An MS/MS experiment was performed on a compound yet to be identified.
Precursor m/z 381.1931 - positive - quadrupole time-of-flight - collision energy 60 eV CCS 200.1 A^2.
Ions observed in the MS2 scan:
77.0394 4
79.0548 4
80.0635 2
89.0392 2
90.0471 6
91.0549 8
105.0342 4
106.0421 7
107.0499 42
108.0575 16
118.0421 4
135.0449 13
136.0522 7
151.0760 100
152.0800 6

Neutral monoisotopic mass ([M+H]+): 381.1931 - 1.0073 = 380.1858 Da
Within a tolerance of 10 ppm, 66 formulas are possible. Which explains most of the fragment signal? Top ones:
C18H25FN4O4 -0.4 ppm, 100%
C14H24N10OS +0.8 ppm, 100%
C19H29N2O4P -1.8 ppm, 100%
C21H24N4O3 +2.6 ppm, 100%
Fragment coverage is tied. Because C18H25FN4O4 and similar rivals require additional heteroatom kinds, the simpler C21H24N4O3 is chosen (+2.6 ppm; RDBE 12).
Observed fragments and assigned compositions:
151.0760 C9H11O2+, loss of C12H14N4O
135.0449 C8H7O2+, loss of C13H18N4O
108.0575 C5H6N3+, loss of C16H19NO3
107.0499 C7H7O+, loss of C14H18N4O2; hydroxybenzyl
91.0549 C7H7+, loss of C14H18N4O3; benzyl/tropylium
Candidate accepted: COc1ccc(Cn2ncc(C)c2NC(=O)c2cccn2C2CC2)cc1OC, C21H24N4O3.
